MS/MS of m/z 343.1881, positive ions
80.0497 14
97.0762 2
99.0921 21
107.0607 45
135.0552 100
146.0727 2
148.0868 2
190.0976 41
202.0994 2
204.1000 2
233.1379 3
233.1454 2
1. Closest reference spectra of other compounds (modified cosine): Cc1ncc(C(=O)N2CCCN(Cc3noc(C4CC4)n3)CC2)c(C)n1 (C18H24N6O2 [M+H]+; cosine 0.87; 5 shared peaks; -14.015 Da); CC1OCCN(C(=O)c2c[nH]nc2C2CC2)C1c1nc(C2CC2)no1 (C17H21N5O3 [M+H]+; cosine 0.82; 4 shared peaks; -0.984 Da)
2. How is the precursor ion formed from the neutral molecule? [M+H]+
3. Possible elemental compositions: C17H22N6O2 (+1.2 ppm), C22H24F2O (+3.8 ppm), C11H24F2N6O4 (-5.5 ppm), C13H28ClFN4O3 (-7.5 ppm); 44 CHNOPSFCl formulas within 10 ppm
4. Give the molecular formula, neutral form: C17H22N6O2
5. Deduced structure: c1(C2CC2)noc(C2CN(C(=O)c3c[nH]nc3C3CC3)CCN2C)n1
6. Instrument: Bruker timsTOF Pro 2
7. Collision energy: 40 eV
8. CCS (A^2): 178.7
